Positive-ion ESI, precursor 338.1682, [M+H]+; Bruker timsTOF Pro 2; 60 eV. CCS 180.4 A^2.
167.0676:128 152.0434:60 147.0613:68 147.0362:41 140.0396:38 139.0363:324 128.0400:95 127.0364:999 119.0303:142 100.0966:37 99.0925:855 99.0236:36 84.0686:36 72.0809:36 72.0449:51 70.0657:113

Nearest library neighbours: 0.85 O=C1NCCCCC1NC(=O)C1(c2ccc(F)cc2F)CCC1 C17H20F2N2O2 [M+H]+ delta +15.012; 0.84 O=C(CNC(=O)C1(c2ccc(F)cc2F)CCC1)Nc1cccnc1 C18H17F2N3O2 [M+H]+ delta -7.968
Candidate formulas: C18H25FNO2P (+0.7 ppm), C9H23ClF3N7O (+1.3 ppm), C17H21F2N3O2 (+2.2 ppm), C15H29FNO2PS (-9.3 ppm); 36 CHNOPSFCl formulas within 10 ppm
Elemental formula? C17H21F2N3O2
Assign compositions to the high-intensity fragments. 139.0363 C8H5F2+, 127.0364 C7H5F2+, 99.0925 C5H11N2+
Which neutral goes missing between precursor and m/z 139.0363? C9H17N3O2
What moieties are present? amide; lactam; tertiary amine; benzene ring; piperazine; aryl fluoride
Any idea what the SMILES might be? CN1CCN(CC(=O)NCC2(c3ccc(F)cc3F)CC2)CC1=O
Identified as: N-{[1-(2,4-difluorophenyl)cyclopropyl]methyl}-2-(4-methyl-3-oxopiperazin-1-yl)acetamide
